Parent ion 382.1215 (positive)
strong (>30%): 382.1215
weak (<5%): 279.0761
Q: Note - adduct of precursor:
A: [M+H]+
Q: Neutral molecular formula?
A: C20H19N3O3S
Q: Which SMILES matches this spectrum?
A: c1(N2CCSCC2)nc2cc(C(=O)OC)ccc2c(=O)n1-c1ccccc1
Q: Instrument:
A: Orbitrap ID-X
Q: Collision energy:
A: 20% (normalized)
